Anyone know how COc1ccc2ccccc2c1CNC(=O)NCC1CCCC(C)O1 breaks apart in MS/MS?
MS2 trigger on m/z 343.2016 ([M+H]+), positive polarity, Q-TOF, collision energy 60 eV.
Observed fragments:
strong (>30%): 141.0703 [C11H9+] 115.0547 [C9H7+]
medium (5-30%): 95.0862 [C7H11+]
weak (<5%): 128.0623 [C10H8+] 171.0805 [C12H11O+]
Collision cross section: 182.0
